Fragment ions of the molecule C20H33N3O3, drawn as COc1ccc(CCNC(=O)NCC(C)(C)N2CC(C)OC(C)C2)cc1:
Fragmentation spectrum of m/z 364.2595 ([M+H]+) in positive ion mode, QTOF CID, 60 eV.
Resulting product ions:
MID-SIZE PEAKS at m/z 77.038 [C6H5+], 79.054 [C6H7+], 98.096 [C6H12N+], 103.054 [C8H7+], 120.057.
BIG PEAKS at m/z 72.081 [C4H10N+], 105.070 [C8H9+], 135.081 [C9H11O+].
CCS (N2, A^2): 185.8
